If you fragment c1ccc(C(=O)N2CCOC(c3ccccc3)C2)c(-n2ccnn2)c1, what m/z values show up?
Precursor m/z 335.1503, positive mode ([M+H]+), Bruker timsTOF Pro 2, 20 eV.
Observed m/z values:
116.0501	291
144.0451	857
172.0514	999
187.0870	233
188.1079	323
236.1075	357
307.1446	419
335.1507	487
